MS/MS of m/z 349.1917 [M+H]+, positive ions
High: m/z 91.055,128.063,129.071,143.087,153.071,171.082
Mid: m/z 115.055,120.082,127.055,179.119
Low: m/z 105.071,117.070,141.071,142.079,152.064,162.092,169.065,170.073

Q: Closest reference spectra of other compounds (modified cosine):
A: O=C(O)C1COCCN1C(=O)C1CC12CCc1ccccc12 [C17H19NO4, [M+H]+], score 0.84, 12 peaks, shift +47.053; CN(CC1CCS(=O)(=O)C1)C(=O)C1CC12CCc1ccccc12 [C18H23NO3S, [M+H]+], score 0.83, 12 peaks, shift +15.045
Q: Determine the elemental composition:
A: C22H24N2O2
Q: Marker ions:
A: 91.055 = benzyl/tropylium
Q: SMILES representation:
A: C(CC(N)=O)N(Cc1ccccc1)C(=O)C1CC12CCc1ccccc12
Q: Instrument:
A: Bruker timsTOF Pro 2
Q: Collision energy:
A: 40 eV
Q: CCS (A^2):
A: 182.5
